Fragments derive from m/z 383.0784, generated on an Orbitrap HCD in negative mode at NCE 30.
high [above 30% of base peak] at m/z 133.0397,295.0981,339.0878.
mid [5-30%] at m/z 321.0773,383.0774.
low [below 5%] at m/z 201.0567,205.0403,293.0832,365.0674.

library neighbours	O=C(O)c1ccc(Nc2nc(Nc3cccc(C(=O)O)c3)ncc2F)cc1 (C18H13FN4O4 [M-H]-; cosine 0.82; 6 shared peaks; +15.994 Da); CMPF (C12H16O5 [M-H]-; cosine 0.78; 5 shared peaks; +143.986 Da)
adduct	[M-H]-
neutral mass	384.0870
formula	C18H13FN4O5
precursor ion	C18H12FN4O5-
groups	carboxylic acid; phenol; aniline nitrogen; benzene ring; pyrimidine; aryl fluoride
smiles	O=C(O)c1ccc(Nc2nc(Nc3ccc(O)c(C(=O)O)c3)ncc2F)cc1
